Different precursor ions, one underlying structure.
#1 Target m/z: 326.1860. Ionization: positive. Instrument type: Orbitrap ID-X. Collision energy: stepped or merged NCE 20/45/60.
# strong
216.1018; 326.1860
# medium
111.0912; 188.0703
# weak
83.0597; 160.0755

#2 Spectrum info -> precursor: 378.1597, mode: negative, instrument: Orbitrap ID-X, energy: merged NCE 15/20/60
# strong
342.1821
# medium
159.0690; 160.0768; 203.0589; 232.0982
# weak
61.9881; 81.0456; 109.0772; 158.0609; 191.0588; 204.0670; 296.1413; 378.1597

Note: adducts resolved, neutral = 343.1893 from 326.1860 as [M+H-H2O]+, 343.1903 from 378.1597 as [M+Cl]-.
Neutral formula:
C19H25N3O3
Which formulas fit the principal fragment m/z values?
from the [M+H-H2O]+ precursor, 216.1018 C13H14NO2+; 188.0703 C11H10NO2+; 160.0755 C10H10NO+; 111.0912 C6H11N2+
Enter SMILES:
CCOC(=O)C1=C(C)NC2=C(C(=O)CCC2)C1c1cnn(CC)c1C
